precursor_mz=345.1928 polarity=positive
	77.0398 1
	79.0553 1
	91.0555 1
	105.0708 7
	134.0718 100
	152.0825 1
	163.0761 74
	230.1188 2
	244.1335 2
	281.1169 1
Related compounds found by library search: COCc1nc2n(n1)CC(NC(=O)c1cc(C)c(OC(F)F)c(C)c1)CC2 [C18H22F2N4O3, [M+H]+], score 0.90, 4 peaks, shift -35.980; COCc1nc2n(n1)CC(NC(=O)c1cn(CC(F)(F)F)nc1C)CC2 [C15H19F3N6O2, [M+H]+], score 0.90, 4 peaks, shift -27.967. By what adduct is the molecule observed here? [M+H]+. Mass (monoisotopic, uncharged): 344.1848. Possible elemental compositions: C11H24N10OS (0.0 ppm), C9H26FN8O3P (+1.7 ppm), C18H24N4O3 (+2.0 ppm), C15H30F2O4S (+6.5 ppm); 43 CHNOPSFCl formulas within 10 ppm. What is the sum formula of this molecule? C18H24N4O3. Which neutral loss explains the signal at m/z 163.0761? C8H14N4O. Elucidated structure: COCc1nc2n(n1)CC(NC(=O)c1cc(C)c(OC)c(C)c1)CC2. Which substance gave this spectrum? 4-methoxy-N-[2-(methoxymethyl)-5H,6H,7H,8H-[1,2,4]triazolo[1,5-a]pyridin-6-yl]-3,5-dimethylbenzamide. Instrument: Bruker timsTOF Pro 2. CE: 40 eV. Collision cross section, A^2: 191.3.
